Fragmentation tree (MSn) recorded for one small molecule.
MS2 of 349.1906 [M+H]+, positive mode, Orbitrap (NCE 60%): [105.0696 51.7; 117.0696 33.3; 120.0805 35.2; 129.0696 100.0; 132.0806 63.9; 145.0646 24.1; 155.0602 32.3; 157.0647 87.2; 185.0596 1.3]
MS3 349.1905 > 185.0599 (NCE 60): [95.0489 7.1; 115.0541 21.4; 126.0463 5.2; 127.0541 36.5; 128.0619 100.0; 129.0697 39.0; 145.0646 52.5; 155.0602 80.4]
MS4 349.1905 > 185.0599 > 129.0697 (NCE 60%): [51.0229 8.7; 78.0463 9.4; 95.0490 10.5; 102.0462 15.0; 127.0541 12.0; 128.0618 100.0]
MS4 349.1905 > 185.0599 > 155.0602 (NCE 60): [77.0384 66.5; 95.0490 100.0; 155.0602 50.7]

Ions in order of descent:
C22H25N2O2+ -(C10H16N2)-> C12H9O2+ -(C2O2)-> C10H9+
- What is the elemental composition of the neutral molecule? C22H24N2O2
- Molecular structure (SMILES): CN(C)C(CNC(=O)COc1ccc2ccccc2c1)c1ccccc1
